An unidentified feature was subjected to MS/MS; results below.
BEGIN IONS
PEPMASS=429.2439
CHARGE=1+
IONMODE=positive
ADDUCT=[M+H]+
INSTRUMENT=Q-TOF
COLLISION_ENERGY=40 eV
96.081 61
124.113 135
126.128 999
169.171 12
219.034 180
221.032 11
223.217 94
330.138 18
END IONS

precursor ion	C22H33N6OS+
formula	C22H32N6OS
groups	tertiary amine; piperidine; thiophene; pyrimidine
smiles	CCN(CCC1CCN(Cc2nnc3n(C)c(=O)c4sccc4n23)CC1)CC1CC1
